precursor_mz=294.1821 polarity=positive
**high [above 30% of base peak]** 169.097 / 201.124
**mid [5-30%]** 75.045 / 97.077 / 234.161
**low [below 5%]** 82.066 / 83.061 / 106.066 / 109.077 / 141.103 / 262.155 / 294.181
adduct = [M+H]+
formula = C15H23N3O3
precursor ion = C15H24N3O3+
smiles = COC(OC)C(=O)N1CCN(CCc2ccncc2)CC1
instrument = Bruker timsTOF Pro 2
collision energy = 20/40/60 eV combined
